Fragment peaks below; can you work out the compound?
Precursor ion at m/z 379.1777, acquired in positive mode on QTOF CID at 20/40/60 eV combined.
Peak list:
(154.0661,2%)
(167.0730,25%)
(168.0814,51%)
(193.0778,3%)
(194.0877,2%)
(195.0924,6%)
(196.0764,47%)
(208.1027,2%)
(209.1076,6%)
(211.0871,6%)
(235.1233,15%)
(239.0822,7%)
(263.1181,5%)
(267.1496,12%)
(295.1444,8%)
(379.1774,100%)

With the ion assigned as [M+H]+, the free molecule has mass 379.1777 - 1.0073 = 378.1704.
At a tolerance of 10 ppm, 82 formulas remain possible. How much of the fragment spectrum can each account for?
C14H22N10OS +1.4 ppm, 100%
C21H22N4O3 +3.3 ppm, 98%
C11H20F2N10O3 +4.3 ppm, 99%
The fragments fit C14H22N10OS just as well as C21H22N4O3, but the true formula is C21H22N4O3 (+3.3 ppm, RDBE 13).
What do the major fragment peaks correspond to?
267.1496 C17H19N2O+, loss of C4H4N2O2
235.1233 C16H15N2+, loss of C5H8N2O3
196.0764 C13H10NO+, loss of C8H13N3O2
168.0814 C12H10N+, loss of C9H13N3O3
167.0730 C12H9N+, loss of C9H14N3O3
Conclusion: 2-cyclopropyl-4-[(2R,4R)-4-methoxy-2-(5-methyl-1,3,4-oxadiazol-2-yl)pyrrolidine-1-carbonyl]quinoline, C21H22N4O3, COC1CC(c2nnc(C)o2)N(C(=O)c2cc(C3CC3)nc3ccccc23)C1.
